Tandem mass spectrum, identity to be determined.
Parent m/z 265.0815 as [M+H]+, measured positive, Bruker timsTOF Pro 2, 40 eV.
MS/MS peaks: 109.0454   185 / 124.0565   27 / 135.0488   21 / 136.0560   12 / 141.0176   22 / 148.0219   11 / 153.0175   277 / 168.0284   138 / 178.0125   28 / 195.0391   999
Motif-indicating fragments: 109.0454 = fluorobenzyl. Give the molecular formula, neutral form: C13H13FN2OS. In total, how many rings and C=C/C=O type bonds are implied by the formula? 8. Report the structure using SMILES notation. CC(C)C(=O)Nc1nc(-c2ccc(F)cc2)cs1.
